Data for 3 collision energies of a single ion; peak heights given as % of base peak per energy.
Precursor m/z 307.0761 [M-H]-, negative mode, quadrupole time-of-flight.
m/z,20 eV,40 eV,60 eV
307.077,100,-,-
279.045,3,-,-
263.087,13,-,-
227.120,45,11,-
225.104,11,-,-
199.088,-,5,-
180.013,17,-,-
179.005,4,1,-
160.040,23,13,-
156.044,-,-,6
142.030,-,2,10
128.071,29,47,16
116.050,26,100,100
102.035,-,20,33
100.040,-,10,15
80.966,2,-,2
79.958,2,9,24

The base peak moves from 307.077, C14H15N2O4S-, at the lowest energy to 116.050, C8H6N-, at the highest.
fragments: 263.087 C13H15N2O2S-, 180.013 C8H6NO2S-, 128.071 C6H10NO2-, 116.050 C8H6N-, 102.035 C7H4N-, 100.040 C4H6NO2-, 79.958 O3S-
formula: C14H16N2O4S
smiles: N#Cc1cccc(CS(=O)(=O)N(CC(=O)O)C2CCC2)c1
